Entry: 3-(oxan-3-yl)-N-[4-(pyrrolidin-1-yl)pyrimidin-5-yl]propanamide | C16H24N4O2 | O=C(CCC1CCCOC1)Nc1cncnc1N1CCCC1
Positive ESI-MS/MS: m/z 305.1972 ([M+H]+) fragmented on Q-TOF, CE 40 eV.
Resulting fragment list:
abundant (> 30 %): m/z 165.114
less abundant (5–30 %): m/z 97.065 305.198 123.067
low abundance (≤ 5 %): m/z 163.098 136.075 191.093 95.086
Ion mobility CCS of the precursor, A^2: 173.7
